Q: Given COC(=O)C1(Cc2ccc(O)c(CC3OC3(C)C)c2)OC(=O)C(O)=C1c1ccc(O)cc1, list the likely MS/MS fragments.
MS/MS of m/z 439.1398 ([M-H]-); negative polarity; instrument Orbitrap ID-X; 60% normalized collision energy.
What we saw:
93.0345:9 116.0268:7 117.0346:21 119.0502:5 131.0502:6 132.0216:40 133.0296:6 145.0295:100 189.0190:24 203.0345:14 207.0811:16 208.0887:8 221.0602:20 235.0757:33 236.0834:48 263.0701:17 264.0781:5 307.0594:5 307.1324:5 308.0675:16
